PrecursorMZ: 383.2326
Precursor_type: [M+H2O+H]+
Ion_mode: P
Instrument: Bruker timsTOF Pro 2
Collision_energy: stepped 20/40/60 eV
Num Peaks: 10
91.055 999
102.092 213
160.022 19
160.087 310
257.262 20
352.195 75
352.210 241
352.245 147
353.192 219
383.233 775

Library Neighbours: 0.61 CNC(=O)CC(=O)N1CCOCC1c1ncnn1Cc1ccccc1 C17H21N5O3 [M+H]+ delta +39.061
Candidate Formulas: C23H28N2O2 (-0.9 ppm), C18H28F4N2O (+2.7 ppm), C10H27F3N8O3 (-2.9 ppm), C16H33FN4S2 (+4.6 ppm), C17H30F2N2O4 (-7.2 ppm); 32 CHNOPSFCl formulas within 10 ppm
Formula: C23H28N2O2
Fragments: 91.055 C7H7+
Smiles: CN1CC(CN(C)C(=O)C2CC2c2ccc(OCc3ccccc3)cc2)C1
